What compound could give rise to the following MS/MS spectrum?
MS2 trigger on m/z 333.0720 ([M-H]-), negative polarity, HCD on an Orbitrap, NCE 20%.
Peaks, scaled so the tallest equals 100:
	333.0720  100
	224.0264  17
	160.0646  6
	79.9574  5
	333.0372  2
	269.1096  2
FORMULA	C16H15FN2O3S
SMILES	CN1C(=O)Cc2cc(NS(=O)(=O)Cc3ccc(F)cc3)ccc21
